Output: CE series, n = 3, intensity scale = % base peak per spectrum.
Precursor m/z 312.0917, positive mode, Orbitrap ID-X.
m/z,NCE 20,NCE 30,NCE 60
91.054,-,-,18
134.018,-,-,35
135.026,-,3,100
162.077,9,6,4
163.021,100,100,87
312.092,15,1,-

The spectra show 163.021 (C9H7OS+) as the strongest signal at low energy, with 135.026 (C8H7S+) taking its place at high energy.
adduct: [M+H]+
formula: C15H13N5OS
smiles: c1(NCc2cc(-c3ccoc3)cs2)ncnc2c1cnn2C
